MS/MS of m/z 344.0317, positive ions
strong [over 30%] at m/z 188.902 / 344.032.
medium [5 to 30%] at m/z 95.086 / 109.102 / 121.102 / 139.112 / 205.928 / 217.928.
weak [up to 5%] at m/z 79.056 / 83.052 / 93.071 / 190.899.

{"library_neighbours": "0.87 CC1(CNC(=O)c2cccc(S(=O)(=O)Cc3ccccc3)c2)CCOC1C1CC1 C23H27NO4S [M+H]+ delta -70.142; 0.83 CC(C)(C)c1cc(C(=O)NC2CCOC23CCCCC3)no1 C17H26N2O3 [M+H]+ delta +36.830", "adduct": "[M+H]+", "formula": "C14H18BrNO2S", "fragments": "205.928 C5H5BrNOS+; 188.902 C5H2BrOS+; 121.102 C9H13+", "groups": "amide; thiophene; aryl bromide", "smiles": "O=C(NCC1CCC12CCOCC2)c1cc(Br)cs1", "name": "4-bromo-N-({7-oxaspiro[3.5]nonan-1-yl}methyl)thiophene-2-carboxamide", "instrument": "Bruker timsTOF Pro 2", "collision_energy": "20 eV", "ccs": "170.2"}
